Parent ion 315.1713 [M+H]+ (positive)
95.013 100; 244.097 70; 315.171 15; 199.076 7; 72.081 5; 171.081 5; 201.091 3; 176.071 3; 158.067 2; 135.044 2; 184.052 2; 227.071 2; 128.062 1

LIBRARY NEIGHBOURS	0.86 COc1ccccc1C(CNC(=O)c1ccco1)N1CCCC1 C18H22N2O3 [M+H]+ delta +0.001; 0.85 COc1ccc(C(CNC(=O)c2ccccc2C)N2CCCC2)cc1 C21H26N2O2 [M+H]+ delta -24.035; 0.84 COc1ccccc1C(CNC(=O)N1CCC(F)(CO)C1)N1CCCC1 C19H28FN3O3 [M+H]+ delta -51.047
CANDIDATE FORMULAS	C18H22N2O3 (+3.1 ppm), C14H28ClFO4 (-6.3 ppm), C8H26N8OS2 (-9.8 ppm); 36 CHNOPSFCl formulas within 10 ppm
FORMULA	C18H22N2O3
PRECURSOR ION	C18H23N2O3+
FRAGMENTS	244.097 C14H14NO3+; 199.076 C13H11O2+; 95.013 C5H3O2+
GROUPS	amide; methoxy; tertiary amine; benzene ring; pyrrolidine; furan
SMILES	C1CCCN1C(CNC(=O)c1ccco1)c1cccc(OC)c1
INSTRUMENT	Bruker timsTOF Pro 2
COLLISION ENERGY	20/40/60 eV combined
CCS	174.1
